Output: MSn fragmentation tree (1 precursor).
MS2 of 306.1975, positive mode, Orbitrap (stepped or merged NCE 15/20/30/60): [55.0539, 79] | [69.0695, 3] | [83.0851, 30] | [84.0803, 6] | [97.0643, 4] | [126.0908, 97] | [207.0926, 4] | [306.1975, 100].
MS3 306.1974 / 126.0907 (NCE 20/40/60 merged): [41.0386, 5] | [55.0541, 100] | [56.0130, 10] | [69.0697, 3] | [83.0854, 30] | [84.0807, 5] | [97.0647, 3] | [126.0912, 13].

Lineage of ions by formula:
C17H25FN3O+, minus C10H13FN2 gives C7H12NO+
State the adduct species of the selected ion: [M+H]+
What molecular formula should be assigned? C17H24FN3O
Report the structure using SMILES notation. CC1CCN(C(=O)N2CCN(c3ccc(F)cc3)CC2)CC1
